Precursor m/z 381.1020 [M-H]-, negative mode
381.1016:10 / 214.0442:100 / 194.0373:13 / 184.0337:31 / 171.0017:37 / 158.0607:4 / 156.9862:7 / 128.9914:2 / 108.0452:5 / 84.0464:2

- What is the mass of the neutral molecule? 382.1096
- Possible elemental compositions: C18H20ClFN2O4 (-0.7 ppm), C15H24Cl2F4O2 (+0.9 ppm), C13H23ClF4N2O2S (-3.2 ppm), C16H20Cl2N6O (+4.5 ppm), C15H27Cl2F3OS (-5.0 ppm); 155 CHNOPSFCl formulas within 10 ppm
- What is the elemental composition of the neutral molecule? C18H20ClFN2O4
- Formula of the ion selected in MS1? C18H19ClFN2O4-
- Library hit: 2-(3-chloro-4-fluorophenyl)-N-[1-(furan-2-yl)-2-methoxyethyl]morpholine-4-carboxamide
- What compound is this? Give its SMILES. COCC(NC(=O)N1CCOC(c2ccc(F)c(Cl)c2)C1)c1ccco1
- MS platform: Bruker timsTOF Pro 2
- CE: stepped 20/40/60 eV
- Collision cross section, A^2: 190.9
